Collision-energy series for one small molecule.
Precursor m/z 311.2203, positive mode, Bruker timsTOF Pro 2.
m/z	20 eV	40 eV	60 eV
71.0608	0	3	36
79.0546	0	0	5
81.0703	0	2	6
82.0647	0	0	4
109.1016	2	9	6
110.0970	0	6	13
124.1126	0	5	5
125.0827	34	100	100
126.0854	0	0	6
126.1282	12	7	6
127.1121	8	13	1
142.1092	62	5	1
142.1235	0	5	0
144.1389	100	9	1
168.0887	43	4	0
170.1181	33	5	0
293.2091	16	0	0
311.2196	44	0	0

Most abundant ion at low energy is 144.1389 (C8H18NO+); at high energy it is 125.0827 (C5H9N4+).
PRECURSOR_TYPE: [M+H]+. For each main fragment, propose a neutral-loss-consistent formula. 293.2091 C14H25N6O+, 170.1181 C9H16NO2+, 168.0887 C6H10N5O+, 144.1389 C8H18NO+, 142.1092 C5H12N5+, 127.1121 C8H15O+, 126.1282 C8H16N+, 125.0827 C5H9N4+. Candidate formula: C14H26N6O2. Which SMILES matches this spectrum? CCCC1(CO)CCCN1C(=O)NCc1nnc(N(C)C)[nH]1.
